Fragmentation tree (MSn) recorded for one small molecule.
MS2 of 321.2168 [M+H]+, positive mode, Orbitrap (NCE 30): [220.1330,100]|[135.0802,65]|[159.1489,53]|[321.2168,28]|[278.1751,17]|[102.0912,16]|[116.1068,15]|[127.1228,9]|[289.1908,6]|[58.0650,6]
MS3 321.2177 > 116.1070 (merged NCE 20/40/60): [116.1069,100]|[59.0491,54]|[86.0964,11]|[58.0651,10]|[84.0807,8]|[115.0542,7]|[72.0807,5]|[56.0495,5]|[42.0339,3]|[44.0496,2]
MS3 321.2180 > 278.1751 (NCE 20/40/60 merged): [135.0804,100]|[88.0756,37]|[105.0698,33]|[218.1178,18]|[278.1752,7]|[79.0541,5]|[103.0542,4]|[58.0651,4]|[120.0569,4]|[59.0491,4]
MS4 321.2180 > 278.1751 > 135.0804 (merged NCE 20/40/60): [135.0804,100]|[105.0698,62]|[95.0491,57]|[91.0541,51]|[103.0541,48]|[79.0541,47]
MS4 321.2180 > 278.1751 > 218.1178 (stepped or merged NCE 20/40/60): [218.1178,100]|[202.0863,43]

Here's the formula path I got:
C18H29N2O3+ -(C12H15NO2)-> C6H14NO+
C18H29N2O3+ -(C2H5N)-> C16H24NO3+ -(C7H13NO2)-> C9H11O+
C18H29N2O3+ -(C2H5N)-> C16H24NO3+ -(C3H8O)-> C13H16NO2+
Formula	C18H28N2O3
Name	1-[4-(2-methoxyethyl)-1,4-diazepan-1-yl]-2-(3-methoxyphenyl)propan-1-one
Smiles	COCCN1CCCN(C(=O)C(C)c2cccc(OC)c2)CC1
